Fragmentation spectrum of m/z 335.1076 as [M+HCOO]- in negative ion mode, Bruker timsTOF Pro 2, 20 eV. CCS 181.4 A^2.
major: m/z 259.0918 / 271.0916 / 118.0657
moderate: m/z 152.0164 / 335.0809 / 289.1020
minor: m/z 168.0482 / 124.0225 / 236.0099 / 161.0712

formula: C15H18N2O2S
fragments: 289.1020 C15H17N2O2S-, 271.0916 C15H15N2OS-, 259.0918 C14H15N2OS-, 168.0482 C8H10NOS-, 152.0164 C7H6NOS-, 124.0225 C6H6NS-, 118.0657 C8H8N-
smiles: C(=O)(NCc1sccc1C)NC(CO)c1ccccc1
name: 1-[(1S)-2-hydroxy-1-phenylethyl]-3-[(3-methylthiophen-2-yl)methyl]urea
